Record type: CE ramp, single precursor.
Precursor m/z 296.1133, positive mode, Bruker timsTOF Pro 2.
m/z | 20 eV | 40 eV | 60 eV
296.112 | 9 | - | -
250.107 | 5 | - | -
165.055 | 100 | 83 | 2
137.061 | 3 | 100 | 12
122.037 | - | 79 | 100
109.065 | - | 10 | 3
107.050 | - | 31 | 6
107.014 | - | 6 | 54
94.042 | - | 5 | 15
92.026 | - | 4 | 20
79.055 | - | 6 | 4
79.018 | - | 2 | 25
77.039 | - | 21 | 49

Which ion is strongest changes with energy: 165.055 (C9H9O3+) at the low end, 122.037 (C7H6O2+) at the high end.
adduct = [M+H]+
formula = C14H17NO6
smiles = COc1cc(OC)cc(C(=O)N2CCOC(C(=O)O)C2)c1
name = 4-(3,5-dimethoxybenzoyl)morpholine-2-carboxylic acid
